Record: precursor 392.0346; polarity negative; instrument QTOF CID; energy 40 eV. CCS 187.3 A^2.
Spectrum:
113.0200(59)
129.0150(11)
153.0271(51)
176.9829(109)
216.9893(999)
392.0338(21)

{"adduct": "[M-H]-", "formula": "C17H13F2N3O2S2", "smiles": "O=S(=O)(Nc1nnc(C2(c3ccccc3)CC2)s1)c1cc(F)cc(F)c1"}
